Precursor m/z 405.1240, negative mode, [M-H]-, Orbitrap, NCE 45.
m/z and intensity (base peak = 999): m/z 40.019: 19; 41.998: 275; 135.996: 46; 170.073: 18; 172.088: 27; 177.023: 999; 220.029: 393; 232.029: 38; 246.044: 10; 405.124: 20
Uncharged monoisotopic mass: 406.1309
Ion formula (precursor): C21H18ClN6O-
Formula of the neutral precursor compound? C21H19ClN6O
Rings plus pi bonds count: 15
Substructures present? amide; benzene ring; pyridine; piperidine; pyrazole; aryl chloride
Putative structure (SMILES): O=C(c1cc(-c2ccc(Cl)cc2)n[nH]1)N1CCCC(c2nnc3ccccn23)C1
